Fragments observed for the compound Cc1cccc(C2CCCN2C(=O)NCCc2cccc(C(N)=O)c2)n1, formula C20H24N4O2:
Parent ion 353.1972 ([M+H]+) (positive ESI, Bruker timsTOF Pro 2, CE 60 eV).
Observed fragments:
Strong | 94.0656 [C6H8N+] / 131.0733 [C9H9N+] / 132.0809 [C9H10N+] / 134.0969 [C9H12N+] / 146.0968 [C10H12N+]
Medium | 107.0734 [C7H9N+] / 133.0885 [C9H11N+] / 144.0813 [C10H10N+]
Collision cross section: 175.8
